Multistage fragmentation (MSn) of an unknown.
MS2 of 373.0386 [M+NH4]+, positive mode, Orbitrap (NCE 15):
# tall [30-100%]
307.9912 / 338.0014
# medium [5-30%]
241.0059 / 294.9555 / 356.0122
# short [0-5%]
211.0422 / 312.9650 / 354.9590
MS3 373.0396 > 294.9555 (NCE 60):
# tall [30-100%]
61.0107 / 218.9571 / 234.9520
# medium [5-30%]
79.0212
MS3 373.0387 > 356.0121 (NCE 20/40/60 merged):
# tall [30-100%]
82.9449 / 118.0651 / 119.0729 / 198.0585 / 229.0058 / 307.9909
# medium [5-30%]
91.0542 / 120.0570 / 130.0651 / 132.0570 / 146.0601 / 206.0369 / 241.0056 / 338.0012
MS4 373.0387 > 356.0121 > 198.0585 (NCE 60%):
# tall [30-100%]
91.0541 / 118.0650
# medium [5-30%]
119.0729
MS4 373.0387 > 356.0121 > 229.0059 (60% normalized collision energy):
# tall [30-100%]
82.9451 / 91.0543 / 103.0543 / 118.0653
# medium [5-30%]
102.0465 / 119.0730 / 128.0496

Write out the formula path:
C12H19Cl2N2O5S+ -(H3N)-> C12H16Cl2NO5S+ -(C3H4Cl2O3)-> C9H12NO2S+
C12H19Cl2N2O5S+ -(H3N)-> C12H16Cl2NO5S+ -(C2H7O4S)-> C10H9Cl2NO+
1. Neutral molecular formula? C12H15Cl2NO5S
2. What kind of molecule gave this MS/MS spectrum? Benzene and substituted derivatives / Benzenesulfonyl compounds
3. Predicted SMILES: CS(=O)(=O)c1ccc(C(O)C(CO)NC(=O)C(Cl)Cl)cc1
4. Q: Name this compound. thiamphenicol
